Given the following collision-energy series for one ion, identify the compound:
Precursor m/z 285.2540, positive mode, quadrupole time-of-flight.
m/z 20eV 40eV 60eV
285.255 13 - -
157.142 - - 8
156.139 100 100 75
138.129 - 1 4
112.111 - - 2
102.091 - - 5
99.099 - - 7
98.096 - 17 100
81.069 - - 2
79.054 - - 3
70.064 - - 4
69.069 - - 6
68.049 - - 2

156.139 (C9H18NO+) rules the low-energy spectrum, and 98.096 (C6H12N+) rules the high-energy one.
{"adduct": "[M+H]+", "fragments": "156.139 C9H18NO+; 98.096 C6H12N+", "formula": "C16H32N2O2", "smiles": "CC(O)CN1CCC(CN(C)CC2CCCCO2)CC1"}
